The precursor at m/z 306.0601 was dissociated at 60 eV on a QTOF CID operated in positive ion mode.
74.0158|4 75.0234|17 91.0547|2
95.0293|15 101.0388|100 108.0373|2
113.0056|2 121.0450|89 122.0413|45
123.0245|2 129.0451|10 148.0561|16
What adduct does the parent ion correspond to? [M+H]+. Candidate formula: C15H12FNO3S. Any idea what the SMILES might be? Cc1occc1S(=O)Cc1coc(-c2ccc(F)cc2)n1.
